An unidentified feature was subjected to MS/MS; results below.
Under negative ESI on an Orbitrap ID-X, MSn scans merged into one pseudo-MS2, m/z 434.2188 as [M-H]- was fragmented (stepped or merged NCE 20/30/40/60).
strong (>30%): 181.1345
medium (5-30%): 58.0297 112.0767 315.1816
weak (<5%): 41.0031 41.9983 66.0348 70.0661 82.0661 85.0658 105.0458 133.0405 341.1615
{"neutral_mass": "435.2270", "fragments": "315.1816 C17H23N4O2-, 181.1345 C10H17N2O-, 112.0767 C6H10NO-, 58.0297 C2H4NO-", "formula": "C24H29N5O3", "smiles": "O=C(Nc1ccccc1)Nc1ccc(NC(=O)N2CCCC(C(=O)NCC3CC3)C2)cc1", "name": "N3-(CYCLOPROPYLMETHYL)-N1-{4-[(PHENYLCARBAMOYL)AMINO]PHENYL}PIPERIDINE-1,3-DICARBOXAMIDE"}
